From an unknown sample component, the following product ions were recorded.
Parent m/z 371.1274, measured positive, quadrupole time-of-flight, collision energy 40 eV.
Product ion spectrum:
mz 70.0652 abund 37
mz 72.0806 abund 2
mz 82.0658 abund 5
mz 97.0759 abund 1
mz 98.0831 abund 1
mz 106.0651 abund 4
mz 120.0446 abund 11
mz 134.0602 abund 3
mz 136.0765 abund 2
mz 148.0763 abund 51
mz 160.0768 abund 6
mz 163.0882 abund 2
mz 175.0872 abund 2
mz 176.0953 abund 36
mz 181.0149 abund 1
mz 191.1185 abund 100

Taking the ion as [M+H]+, the neutral mass is 371.1274 - 1.0073 = 370.1201 Da.
121 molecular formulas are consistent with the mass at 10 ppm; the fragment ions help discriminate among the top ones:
C14H16F2N6O4 0.0 ppm, 100%
C12H19ClN10S -0.6 ppm, 100%
C16H22N2O6S +0.7 ppm, 100%
C19H19ClN4O2 +1.3 ppm, 100%
C18H19N4O3P +1.7 ppm, 100%
While C19H19ClN4O2 and C14H16F2N6O4 explain an equal share of the peaks, the assignment goes to C19H19ClN4O2 (+1.3 ppm, RDBE 12).
The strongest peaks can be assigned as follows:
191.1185 C11H15N2O+, loss of C8H5ClN2O
160.0768 C10H10NO+, loss of C9H10ClN3O
148.0763 C9H10NO+, loss of C10H10ClN3O
134.0602 C8H8NO+, loss of C11H12ClN3O
120.0446 C7H6NO+, loss of C12H14ClN3O
106.0651 C7H8N+, loss of C12H12ClN3O2
82.0658 C5H8N+, loss of C14H12ClN3O2
70.0652 C4H8N+, loss of C15H12ClN3O2
Interpreted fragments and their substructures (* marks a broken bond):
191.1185 *CN1CCN(c2ccccc2O)CC1
160.0768 *CCN(CC*)c1ccccc1O
Final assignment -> 7-chloro-2-{[4-(2-hydroxyphenyl)piperazin-1-yl]methyl}-3,4-dihydroquinazolin-4-one, C19H19ClN4O2, O=c1[nH]c(CN2CCN(c3ccccc3O)CC2)nc2cc(Cl)ccc12
